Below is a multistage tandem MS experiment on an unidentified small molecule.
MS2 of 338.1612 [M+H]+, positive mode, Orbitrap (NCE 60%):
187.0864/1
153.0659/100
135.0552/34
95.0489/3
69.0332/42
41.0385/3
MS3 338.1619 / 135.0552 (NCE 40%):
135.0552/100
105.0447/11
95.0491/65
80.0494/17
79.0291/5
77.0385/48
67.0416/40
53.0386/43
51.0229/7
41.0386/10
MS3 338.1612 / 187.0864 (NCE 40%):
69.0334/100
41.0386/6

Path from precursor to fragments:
C18H20N5O2+, minus C11H13N3O gives C7H7N2O+
C18H20N5O2+, minus C7H9N3O gives C11H11N2O+
Q: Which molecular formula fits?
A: C18H19N5O2
Q: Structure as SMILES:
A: CC(Cc1nc(-c2ccccc2)no1)NC(=O)c1n[nH]c2c1CCC2
